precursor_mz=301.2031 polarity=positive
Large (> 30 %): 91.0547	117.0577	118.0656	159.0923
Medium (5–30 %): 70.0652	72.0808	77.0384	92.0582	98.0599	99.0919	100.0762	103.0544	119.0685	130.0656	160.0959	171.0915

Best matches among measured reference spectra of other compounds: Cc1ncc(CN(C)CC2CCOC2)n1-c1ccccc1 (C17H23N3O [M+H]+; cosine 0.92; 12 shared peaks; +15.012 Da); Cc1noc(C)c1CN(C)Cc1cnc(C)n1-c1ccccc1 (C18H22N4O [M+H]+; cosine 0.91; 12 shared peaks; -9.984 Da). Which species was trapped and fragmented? [M+H]+. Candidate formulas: C9H26ClFN8 (+1.7 ppm), C17H24N4O (+2.7 ppm), C15H29N2O2P (-2.8 ppm), C16H29ClN2O (-3.4 ppm), C11H26F2N4O3 (-4.9 ppm); 11 CHNOPSFCl formulas within 10 ppm. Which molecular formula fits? C17H24N4O. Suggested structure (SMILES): Cc1ncc(CN2CC(O)C(N(C)C)C2)n1-c1ccccc1. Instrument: Bruker timsTOF Pro 2. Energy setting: 60 eV. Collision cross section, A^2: 172.9.
